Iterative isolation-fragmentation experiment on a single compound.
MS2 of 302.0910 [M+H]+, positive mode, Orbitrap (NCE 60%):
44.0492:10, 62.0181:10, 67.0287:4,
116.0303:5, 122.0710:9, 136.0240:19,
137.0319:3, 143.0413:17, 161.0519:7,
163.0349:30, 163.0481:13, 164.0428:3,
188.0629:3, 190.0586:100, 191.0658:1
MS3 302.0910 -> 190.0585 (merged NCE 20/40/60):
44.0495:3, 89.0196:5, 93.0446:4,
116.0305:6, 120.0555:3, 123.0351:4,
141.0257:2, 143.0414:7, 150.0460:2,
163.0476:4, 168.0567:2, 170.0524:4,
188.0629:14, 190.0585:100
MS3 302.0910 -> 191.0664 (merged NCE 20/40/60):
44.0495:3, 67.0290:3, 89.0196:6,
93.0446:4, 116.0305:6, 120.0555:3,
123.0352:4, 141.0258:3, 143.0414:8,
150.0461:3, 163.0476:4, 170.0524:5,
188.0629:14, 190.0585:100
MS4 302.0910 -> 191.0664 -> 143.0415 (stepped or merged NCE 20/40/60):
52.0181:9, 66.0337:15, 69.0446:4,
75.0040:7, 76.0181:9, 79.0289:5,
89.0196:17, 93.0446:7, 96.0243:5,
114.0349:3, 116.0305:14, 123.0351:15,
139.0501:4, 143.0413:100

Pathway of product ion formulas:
C13H12F4N3O+ -(C6H5FO)-> C7H7F3N3+
Formula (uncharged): C13H11F4N3O. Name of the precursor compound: N-[2-(4-fluorophenoxy)ethyl]-6-(trifluoromethyl)pyrimidin-4-amine. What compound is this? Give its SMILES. Fc1ccc(OCCNc2cc(C(F)(F)F)ncn2)cc1.
